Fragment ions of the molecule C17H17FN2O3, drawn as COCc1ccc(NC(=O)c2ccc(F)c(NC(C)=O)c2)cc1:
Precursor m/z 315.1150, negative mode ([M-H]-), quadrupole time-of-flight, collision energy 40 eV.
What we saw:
Peak,m/e,Rel. Int.,annotation
1,102.035,6,C7H4N-
2,103.043,32,C7H5N-
3,106.067,3,
4,110.042,5,C6H5FN-
5,118.030,5,C7H4NO-
6,131.037,20,C8H5NO-
7,132.046,100,C8H6NO-
8,152.052,18,C8H7FNO-
9,263.084,11,
10,264.091,5,C16H12N2O2-
11,265.099,4,
12,295.108,22,C17H15N2O3-
Collision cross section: 180.7
